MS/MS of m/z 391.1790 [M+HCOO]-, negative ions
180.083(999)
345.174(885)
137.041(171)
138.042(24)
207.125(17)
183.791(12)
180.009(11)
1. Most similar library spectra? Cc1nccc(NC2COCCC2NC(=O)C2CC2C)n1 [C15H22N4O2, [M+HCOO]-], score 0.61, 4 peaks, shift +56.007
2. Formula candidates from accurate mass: C18H23FN4O2 (+0.8 ppm), C18H31FOS2 (+2.2 ppm), C10H22N10O4 (-5.1 ppm); 42 CHNOPSFCl formulas within 10 ppm
3. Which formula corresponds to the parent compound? C18H23FN4O2
4. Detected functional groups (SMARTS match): urea; benzene ring; morpholine; pyrazole; aryl fluoride
5. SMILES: Cc1nn(C)cc1C(C)NC(=O)N1CCOC(c2cccc(F)c2)C1
6. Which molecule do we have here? N-[1-(1,3-dimethyl-1H-pyrazol-4-yl)ethyl]-2-(3-fluorophenyl)morpholine-4-carboxamide
7. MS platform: Bruker timsTOF Pro 2
8. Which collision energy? 20 eV
9. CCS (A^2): 195.4
